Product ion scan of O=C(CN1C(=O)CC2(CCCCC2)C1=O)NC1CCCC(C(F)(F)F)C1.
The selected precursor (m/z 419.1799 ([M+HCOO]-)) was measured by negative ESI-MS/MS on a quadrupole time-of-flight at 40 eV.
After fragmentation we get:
high (30-100%): 180.103 [C10H14NO2-] / 353.167 [C18H23F2N2O3-] / 373.173 [C18H24F3N2O3-]
mid (5-30%): 84.009 [C3H2NO2-] / 166.087 [C9H12NO2-] / 333.162 [C18H22FN2O3-]
low (0-5%): 223.109 [C11H15N2O3-]
